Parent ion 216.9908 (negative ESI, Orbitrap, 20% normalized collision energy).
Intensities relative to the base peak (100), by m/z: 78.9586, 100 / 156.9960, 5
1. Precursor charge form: [M-H]-
2. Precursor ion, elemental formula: C7H6O6P-
3. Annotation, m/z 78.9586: O3P-
4. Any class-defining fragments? 78.9586 = metaphosphate
5. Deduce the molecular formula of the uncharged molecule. C7H7O6P
6. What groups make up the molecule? carboxylic acid; phosphate; benzene ring
7. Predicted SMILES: O=C(O)c1ccccc1OP(=O)(O)O
8. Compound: fosfosal
